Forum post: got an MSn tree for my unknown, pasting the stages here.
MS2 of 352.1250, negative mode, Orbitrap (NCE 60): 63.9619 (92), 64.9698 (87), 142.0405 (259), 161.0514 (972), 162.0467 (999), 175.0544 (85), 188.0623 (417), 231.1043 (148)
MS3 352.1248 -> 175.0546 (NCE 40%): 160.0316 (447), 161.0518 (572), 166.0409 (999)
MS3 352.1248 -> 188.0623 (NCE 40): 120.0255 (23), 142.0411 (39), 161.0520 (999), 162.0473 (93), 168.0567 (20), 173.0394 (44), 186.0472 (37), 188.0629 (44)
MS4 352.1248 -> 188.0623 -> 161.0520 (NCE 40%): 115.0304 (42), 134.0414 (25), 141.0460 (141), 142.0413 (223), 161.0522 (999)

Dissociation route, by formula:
C15H19FN5O2S- -(C9H8FN3)-> C6H11N2O2S-
1. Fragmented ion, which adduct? [M-H]-
2. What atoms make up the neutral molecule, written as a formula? C15H20FN5O2S
3. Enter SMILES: CC(C)NS(=O)(=O)N1CCN(c2ncnc3c(F)cccc23)CC1
